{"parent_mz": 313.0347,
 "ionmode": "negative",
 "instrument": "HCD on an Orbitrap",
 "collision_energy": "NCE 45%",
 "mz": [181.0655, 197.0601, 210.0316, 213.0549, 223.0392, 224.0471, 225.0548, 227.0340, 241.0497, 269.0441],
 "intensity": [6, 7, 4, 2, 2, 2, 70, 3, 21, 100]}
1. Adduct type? [M-H]-
2. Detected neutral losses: CO2 (carbon dioxide) to 269.0441
3. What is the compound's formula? C16H10O7
4. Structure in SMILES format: Cc1cc2c(c(O)c1C(=O)O)C(=O)c1c(O)cc(O)cc1C2=O
5. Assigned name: Endocrocin
